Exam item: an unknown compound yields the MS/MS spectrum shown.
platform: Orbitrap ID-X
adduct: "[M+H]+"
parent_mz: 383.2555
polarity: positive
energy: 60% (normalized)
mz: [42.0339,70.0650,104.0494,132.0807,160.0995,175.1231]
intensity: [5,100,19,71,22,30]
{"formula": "C21H30N6O", "smiles": "Cn1nccc1C1CN(C(=O)CCN2CCN(c3ccccc3)CC2)CC1N"}
